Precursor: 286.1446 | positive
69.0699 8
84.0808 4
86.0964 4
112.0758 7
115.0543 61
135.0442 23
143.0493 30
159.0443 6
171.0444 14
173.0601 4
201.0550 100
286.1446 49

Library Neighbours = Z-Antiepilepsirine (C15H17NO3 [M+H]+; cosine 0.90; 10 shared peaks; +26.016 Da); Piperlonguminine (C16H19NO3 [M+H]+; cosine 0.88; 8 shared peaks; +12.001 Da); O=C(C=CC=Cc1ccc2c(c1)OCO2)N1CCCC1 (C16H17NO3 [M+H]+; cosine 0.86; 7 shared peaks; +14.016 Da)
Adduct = [M+H]+
Formula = C17H19NO3
Rdbe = 9
Np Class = Alkaloids > Lysine alkaloids > Piperidine alkaloids
Groups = amide, benzene ring, piperidine
Smiles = O=C(C=CC=Cc1ccc2c(c1)OCO2)N1CCCCC1
Name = piperine
Reported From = Piper nigrum, Piper longum, Piper retrofractum and 14 more
Instrument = Orbitrap ID-X
Collision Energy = NCE 20/30/60 merged
